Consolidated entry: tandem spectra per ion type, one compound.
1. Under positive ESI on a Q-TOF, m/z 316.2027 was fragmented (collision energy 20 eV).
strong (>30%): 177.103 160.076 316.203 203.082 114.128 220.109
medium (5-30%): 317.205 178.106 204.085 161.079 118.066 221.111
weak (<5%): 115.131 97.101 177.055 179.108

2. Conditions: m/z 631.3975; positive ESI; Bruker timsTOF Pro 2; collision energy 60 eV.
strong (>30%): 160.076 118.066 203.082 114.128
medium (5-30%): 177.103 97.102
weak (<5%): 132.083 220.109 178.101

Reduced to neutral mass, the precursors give 315.1954 from 316.2027 as [M+H]+; 315.1951 from 631.3975 as [2M+H]+.
Question: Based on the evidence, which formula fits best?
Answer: C18H25N3O2
Question: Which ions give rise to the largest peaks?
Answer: from the [2M+H]+ precursor, 203.082 C11H11N2O2+, 177.103 C10H13N2O+, 160.076 C10H10NO+, 118.066 C8H8N+, 114.128 C7H16N+
Question: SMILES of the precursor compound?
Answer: CCCC1(CNC(=O)NCC2CC(=O)Nc3ccccc32)CC1
Question: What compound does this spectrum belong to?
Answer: 1-[(2-oxo-1,2,3,4-tetrahydroquinolin-4-yl)methyl]-3-[(1-propylcyclopropyl)methyl]urea
